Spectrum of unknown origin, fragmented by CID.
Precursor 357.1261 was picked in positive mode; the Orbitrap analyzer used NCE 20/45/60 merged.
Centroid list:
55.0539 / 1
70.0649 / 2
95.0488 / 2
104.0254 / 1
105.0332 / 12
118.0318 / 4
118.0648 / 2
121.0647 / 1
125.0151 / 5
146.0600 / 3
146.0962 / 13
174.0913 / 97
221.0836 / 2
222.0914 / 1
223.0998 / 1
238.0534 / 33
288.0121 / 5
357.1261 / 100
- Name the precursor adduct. [M+H]+
- So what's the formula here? C19H20N2O3S
- Inferred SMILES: O=C(c1ccc(S(=O)(=O)N2CCCC2)cc1)N1CCc2ccccc21
